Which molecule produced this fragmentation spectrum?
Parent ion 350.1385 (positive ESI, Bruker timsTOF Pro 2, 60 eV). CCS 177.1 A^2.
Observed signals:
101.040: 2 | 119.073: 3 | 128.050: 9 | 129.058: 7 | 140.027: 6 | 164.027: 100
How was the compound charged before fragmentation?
[M+H]+
Suggest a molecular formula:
C16H20ClN5O2
Candidate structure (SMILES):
CCNc1ccc(Cl)cc1C(=O)N1CCOC(c2nc(C)n[nH]2)C1
Name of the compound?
4-chloro-N-ethyl-2-[2-(3-methyl-1H-1,2,4-triazol-5-yl)morpholine-4-carbonyl]aniline
